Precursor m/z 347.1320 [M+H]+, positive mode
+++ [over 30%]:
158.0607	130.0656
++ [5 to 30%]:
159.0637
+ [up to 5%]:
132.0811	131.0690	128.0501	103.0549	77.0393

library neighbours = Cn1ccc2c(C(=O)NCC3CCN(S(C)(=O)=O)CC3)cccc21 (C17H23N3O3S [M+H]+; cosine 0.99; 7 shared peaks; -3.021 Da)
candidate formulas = C17H16F2N4O2 (+1.7 ppm), C9H21ClF2N8S (-5.6 ppm), C18H25Cl2FO (-5.6 ppm), C16H18N4O5 (-8.7 ppm), C17H21F3O2S (+9.5 ppm); 81 CHNOPSFCl formulas within 10 ppm
formula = C17H16F2N4O2
fragments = 130.0656 C9H8N+
smiles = Cn1ccc2c(C(=O)NC3(c4noc(C(F)F)n4)CCC3)cccc21
instrument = Bruker timsTOF Pro 2
collision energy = 40 eV
ccs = 177.8
